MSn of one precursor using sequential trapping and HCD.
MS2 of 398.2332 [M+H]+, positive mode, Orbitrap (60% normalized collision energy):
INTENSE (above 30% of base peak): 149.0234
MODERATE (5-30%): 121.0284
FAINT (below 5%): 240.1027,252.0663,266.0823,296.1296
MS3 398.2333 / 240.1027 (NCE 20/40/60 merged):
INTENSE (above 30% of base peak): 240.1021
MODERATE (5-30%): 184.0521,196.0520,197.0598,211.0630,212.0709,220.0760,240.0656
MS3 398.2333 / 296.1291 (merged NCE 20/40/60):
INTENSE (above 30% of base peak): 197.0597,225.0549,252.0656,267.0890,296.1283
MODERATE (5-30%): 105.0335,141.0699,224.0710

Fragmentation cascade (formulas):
C24H32NO4+, minus C9H18O2 gives C15H14NO2+
C24H32NO4+, minus C6H14O gives C18H18NO3+
Question: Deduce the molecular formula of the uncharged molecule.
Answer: C24H31NO4
Question: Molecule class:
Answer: Benzene and substituted derivatives / Benzophenones
Question: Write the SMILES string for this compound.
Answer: c1(C(=O)OCCCCCC)ccccc1C(=O)c1ccc(N(CC)CC)cc1O
Question: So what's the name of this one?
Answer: Diethylamino hydroxybenzoyl hexyl benzoate
